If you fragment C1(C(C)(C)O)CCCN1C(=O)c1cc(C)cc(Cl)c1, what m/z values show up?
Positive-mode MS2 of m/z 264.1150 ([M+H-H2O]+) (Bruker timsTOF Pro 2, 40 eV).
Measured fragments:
153.011 89 C8H6ClO+
125.016 100 C7H6Cl+
99.000 4
89.039 10 C7H5+
CCS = 161.6
